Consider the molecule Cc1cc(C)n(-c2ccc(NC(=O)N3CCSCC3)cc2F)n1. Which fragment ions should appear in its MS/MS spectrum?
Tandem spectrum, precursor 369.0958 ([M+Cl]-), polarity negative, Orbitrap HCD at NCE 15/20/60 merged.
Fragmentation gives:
Tall (> 30 %): 333.1192 [C16H18FN4OS-]
Medium (5–30 %): 102.0378 [C4H8NS-]	204.0936 [C11H11FN3-]
Short (≤ 5 %): 273.1153 [C14H14FN4O-]
